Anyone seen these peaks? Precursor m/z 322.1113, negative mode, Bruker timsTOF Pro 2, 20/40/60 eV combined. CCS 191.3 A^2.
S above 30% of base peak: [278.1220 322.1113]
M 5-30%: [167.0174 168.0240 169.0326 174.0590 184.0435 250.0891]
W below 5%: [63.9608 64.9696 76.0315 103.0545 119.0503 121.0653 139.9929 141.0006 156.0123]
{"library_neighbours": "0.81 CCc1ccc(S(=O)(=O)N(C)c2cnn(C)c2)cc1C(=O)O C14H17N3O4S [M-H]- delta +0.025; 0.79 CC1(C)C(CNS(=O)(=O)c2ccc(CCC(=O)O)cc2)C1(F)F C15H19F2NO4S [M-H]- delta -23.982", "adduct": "[M-H]-", "formula": "C16H21NO4S", "fragments": "278.1220 C15H20NO2S-, 174.0590 C7H12NO2S-, 169.0326 C8H9O2S-, 168.0240 C8H8O2S-, 167.0174 C8H7O2S-", "smiles": "c1cc(CCC(=O)O)ccc1S(=O)(=O)N1CCC(C)=C(C)C1"}
